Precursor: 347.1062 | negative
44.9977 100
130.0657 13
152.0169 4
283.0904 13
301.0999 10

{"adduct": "[M+HCOO]-", "candidate_formulas": "C9H21ClFN4O2P (+1.7 ppm), C18H19ClO2 (+2.1 ppm), C16H18N2O2S (-3.0 ppm); 25 CHNOPSFCl formulas within 5 ppm", "formula": "C16H18N2O2S", "fragments": "301.0999 C16H17N2O2S-, 283.0904 C16H15N2OS-, 152.0169 C7H6NOS-, 130.0657 C9H8N-", "smiles": "Cc1ccc(CNC(=O)NC2c3ccccc3CC2O)s1", "instrument": "Orbitrap ID-X", "collision_energy": "20% (normalized)"}
